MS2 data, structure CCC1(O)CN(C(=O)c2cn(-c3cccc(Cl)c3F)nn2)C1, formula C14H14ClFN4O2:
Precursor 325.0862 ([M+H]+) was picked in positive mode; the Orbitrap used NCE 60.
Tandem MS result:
168.001 <100>  195.996 <68>  169.009 <37>  140.990 <19>  110.060 <19>[C6H8NO+]  84.081 <17>[C5H10N+]  135.048 <15>  42.034 <13>[C2H4N+]  162.059 <10>  65.038 <9>[C5H5+]  156.001 <9>  133.032 <8>  55.054 <8>[C4H7+]  57.033 <7>[C3H5O+]  189.046 <7>  67.054 <7>[C5H7+]
